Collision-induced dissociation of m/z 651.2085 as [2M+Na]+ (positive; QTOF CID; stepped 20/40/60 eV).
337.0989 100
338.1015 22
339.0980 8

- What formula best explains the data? C17H18N2O2S
